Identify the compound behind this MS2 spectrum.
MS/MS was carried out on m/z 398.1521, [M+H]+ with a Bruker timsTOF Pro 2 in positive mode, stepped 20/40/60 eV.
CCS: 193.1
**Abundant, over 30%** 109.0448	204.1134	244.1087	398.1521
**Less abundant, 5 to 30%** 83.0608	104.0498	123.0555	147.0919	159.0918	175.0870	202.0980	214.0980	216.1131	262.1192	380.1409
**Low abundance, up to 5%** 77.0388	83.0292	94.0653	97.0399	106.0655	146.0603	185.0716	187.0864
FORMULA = C21H20FN3O4
NAME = [(1,5-dimethyl-3-oxo-2-phenyl-2,3-dihydro-1H-pyrazol-4-yl)carbamoyl]methyl 2-(2-fluorophenyl)acetate
SMILES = Cc1c(NC(=O)COC(=O)Cc2ccccc2F)c(=O)n(-c2ccccc2)n1C
